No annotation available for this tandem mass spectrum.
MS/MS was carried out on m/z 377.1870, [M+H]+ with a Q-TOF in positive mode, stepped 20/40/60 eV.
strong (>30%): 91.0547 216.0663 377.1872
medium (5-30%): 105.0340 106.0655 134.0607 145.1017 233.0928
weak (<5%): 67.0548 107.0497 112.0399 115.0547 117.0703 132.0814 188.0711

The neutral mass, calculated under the [M+H]+ assumption, is 377.1870 - 1.0073 = 376.1797 Da.
Against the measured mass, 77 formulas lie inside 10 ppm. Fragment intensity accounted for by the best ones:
C18H27F3N2OS +0.3 ppm, 98%
C20H25FN2O4 -0.3 ppm, 100%
C16H30ClN4O2P +0.6 ppm, 90%
C15H26ClFN6O2 +2.0 ppm, 98%
C23H24N2O3 +2.7 ppm, 100%
Fragment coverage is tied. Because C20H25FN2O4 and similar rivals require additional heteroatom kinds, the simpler C23H24N2O3 is chosen (+2.7 ppm; RDBE 13).
Peak-by-peak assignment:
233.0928 C12H13N2O3+, loss of C11H12
216.0663 C12H10NO3+, loss of C11H15N
145.1017 C11H13+, loss of C12H12N2O3
134.0607 C8H8NO+, loss of C15H17NO2
117.0703 C9H9+, loss of C14H16N2O3
107.0497 C7H7O+, loss of C16H18N2O2
106.0655 C7H8N+, loss of C16H17NO3
105.0340 C7H5O+, loss of C16H20N2O2; benzoyl
91.0547 C7H7+, loss of C16H18N2O3; benzyl/tropylium
Which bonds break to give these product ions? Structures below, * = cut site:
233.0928 *NC(=O)c1ccc(CN2C(=O)CCC2=O)cc1
216.0663 *C(=O)c1ccc(CN2C(=O)CCC2=O)cc1
145.1017 *CC1(c2ccccc2)CCC1
107.0497 *C(=O)c1ccc(*)cc1
Best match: O=C(NCC1(c2ccccc2)CCC1)c1ccc(CN2C(=O)CCC2=O)cc1 [C23H24N2O3]
